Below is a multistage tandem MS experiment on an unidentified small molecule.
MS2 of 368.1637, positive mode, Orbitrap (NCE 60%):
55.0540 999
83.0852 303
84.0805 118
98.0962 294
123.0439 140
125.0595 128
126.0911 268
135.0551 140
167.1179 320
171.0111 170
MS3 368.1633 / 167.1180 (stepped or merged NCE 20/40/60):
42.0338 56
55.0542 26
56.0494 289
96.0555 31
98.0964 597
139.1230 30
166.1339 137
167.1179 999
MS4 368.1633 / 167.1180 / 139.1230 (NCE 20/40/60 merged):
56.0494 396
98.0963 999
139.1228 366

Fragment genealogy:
C17H26N3O4S+, minus C8H11NO3S gives C9H15N2O+, minus CO gives C8H15N2+
Question: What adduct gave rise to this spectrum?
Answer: [M+H]+
Question: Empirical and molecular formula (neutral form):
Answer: C17H25N3O4S
Question: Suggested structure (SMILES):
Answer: COc1ccc(S(=O)(=O)N2CC(NC(=O)N3CCC(C)CC3)C2)cc1
